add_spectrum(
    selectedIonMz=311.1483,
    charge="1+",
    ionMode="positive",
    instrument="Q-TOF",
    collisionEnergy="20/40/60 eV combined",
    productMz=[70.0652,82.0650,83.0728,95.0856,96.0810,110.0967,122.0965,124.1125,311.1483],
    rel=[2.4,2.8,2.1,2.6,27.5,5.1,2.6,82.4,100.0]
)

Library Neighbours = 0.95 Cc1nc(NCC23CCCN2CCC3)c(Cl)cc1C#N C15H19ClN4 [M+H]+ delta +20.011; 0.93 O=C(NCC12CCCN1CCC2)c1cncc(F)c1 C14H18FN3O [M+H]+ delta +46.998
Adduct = [M+H]+
Formula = C15H17F3N4
Fragments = 124.1125 C8H14N+; 110.0967 C7H12N+; 96.0810 C6H10N+
Diagnostic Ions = 70.0652 = pyrrolinium (proline/pyrrolidine immonium)
Smiles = N#Cc1ccc(C(F)(F)F)nc1NCC12CCCN1CCC2
